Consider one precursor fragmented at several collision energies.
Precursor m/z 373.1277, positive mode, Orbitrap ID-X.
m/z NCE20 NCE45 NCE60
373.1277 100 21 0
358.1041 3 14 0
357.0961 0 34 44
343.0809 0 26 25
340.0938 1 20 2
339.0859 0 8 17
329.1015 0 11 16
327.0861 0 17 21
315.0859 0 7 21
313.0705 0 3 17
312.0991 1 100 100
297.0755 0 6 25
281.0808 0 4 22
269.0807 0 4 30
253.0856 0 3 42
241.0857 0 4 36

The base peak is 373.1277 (C20H21O7+) when the collision energy is low and 312.0991 (C18H16O5+) when it is high.
{"adduct": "[M+H]+", "fragments": "358.1041 C19H18O7+; 357.0961 C19H17O7+; 343.0809 C18H15O7+; 340.0938 C19H16O6+; 339.0859 C19H15O6+; 329.1015 C18H17O6+; 327.0861 C18H15O6+; 315.0859 C17H15O6+", "formula": "C20H20O7", "class": "Phenylpropanoids and polyketides > Flavonoids", "np_class": "Shikimates and Phenylpropanoids; Flavonoids", "smiles": "COc1cc(OC)c2c(=O)c(OC)c(-c3ccc(OC)c(OC)c3)oc2c1", "name": "Quercetin pentamethyl ether"}
